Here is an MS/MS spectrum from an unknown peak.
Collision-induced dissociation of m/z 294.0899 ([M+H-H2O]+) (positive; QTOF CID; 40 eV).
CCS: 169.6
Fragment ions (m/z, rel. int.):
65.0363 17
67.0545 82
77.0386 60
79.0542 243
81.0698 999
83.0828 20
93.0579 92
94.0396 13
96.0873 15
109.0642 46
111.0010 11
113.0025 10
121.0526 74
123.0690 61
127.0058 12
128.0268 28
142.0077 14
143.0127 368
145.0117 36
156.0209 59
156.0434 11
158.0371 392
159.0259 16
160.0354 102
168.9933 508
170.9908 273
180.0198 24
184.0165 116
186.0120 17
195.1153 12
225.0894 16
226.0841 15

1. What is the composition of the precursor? C15H17ClNO3+
2. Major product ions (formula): 158.0371 C7H9ClNO+; 143.0127 C9H3O2+; 81.0698 C6H9+
3. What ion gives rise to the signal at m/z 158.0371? C7H9ClNO+
4. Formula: C15H18ClNO4
5. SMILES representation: COc1ccc(Cl)cc1NC(=O)CC1(C(=O)O)CCCC1
